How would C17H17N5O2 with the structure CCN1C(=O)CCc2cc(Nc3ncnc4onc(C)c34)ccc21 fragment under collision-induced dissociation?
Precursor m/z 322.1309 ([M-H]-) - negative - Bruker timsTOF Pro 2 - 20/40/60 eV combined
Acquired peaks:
196.0517 6
237.0771 5
238.0853 10
250.0733 4
264.0885 42
265.0962 21
278.1045 3
292.0840 5
293.0904 4
294.0992 8
295.1177 6
322.1310 100
